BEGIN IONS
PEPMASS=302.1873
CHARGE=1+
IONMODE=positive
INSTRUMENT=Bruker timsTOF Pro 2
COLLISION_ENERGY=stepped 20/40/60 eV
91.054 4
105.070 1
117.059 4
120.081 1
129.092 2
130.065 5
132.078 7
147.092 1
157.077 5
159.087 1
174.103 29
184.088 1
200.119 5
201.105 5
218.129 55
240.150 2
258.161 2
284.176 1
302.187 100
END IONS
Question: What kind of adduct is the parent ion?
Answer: [M+H]+
Question: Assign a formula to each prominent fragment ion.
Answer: 218.129 C12H16N3O+; 201.105 C12H13N2O+; 200.119 C12H14N3+; 174.103 C10H12N3+; 157.077 C10H9N2+; 91.054 C7H7+
Question: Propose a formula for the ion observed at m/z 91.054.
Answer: C7H7+
Question: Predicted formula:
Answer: C17H23N3O2
Question: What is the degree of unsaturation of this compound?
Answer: 8
Question: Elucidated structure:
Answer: Cc1ccccc1-c1cc(NC(=O)CC(C)C)n(CCO)n1
Question: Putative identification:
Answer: N-[1-(2-hydroxyethyl)-3-(2-methylphenyl)-1H-pyrazol-5-yl]-3-methylbutanamide
